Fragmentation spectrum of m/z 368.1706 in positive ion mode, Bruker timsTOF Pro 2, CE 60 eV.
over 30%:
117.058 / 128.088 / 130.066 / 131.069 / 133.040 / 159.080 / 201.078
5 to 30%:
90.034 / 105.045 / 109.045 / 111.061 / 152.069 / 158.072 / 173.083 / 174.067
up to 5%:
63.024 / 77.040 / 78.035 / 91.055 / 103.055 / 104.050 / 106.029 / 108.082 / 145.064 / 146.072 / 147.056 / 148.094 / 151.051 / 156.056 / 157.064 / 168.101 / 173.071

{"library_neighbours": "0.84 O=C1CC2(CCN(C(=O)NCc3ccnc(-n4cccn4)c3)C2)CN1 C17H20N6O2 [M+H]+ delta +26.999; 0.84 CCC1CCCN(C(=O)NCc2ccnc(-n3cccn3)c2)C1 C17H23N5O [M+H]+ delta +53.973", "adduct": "[M+H]+", "neutral_mass": "367.1620", "formula": "C17H20F3N5O", "groups": "urea; pyridine; pyrrolidine; pyrazole; trifluoromethyl", "smiles": "CC1(C)C(C(F)(F)F)CCN1C(=O)NCc1ccnc(-n2cccn2)c1"}
